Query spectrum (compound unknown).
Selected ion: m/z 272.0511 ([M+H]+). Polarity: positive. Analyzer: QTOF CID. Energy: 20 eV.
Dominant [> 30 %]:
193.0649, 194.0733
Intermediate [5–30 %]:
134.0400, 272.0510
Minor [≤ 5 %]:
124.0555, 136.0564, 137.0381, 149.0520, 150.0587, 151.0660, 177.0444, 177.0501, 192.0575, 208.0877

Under [M+H]+, neutral M equals 272.0511 - 1.0073 = 271.0438 Da.
Of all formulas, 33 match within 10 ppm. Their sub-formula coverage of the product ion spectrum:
C7H11F2N3O4S 0.0 ppm, 100%
C11H14NO3PS +2.3 ppm, 99%
C6H9F3N5O2P -2.8 ppm, 99%
C10H10FN3O3S +4.2 ppm, 100%
C8H7F2N7S -5.0 ppm, 99%
C10H10FN3O3S and C7H11F2N3O4S explain the fragments about equally well. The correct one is C10H10FN3O3S (+4.2 ppm, RDBE 7).
Can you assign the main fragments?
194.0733 C9H9FN3O+, loss of CH2O2S
193.0649 C9H8FN3O+, loss of CH3O2S
192.0575 C9H7FN3O+, loss of CH4O2S
150.0587 C8H7FN2+, loss of C2H4NO3S
149.0520 C8H6FN2+, loss of C2H5NO3S
Annotated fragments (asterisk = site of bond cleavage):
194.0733 *Nc1nnc(-c2cc(F)ccc2C)o1
193.0649 *Nc1nnc(-c2cc(F)ccc2C)o1
192.0575 *Nc1nnc(-c2cc(F)ccc2C)o1
Everything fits N-[5-(5-fluoro-2-methylphenyl)-1,3,4-oxadiazol-2-yl]methanesulfonamide, C10H10FN3O3S, SMILES Cc1ccc(F)cc1-c1nnc(NS(C)(=O)=O)o1.
